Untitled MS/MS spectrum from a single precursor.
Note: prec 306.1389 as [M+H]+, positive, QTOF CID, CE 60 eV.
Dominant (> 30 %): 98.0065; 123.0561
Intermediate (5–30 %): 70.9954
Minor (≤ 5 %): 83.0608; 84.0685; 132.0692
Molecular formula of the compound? C14H19N5OS
Annotated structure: Cc1cc(C(=O)N2CCN(Cc3cscn3)CC2)n(C)n1
Which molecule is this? 1-(1,3-dimethyl-1H-pyrazole-5-carbonyl)-4-[(1,3-thiazol-4-yl)methyl]piperazine
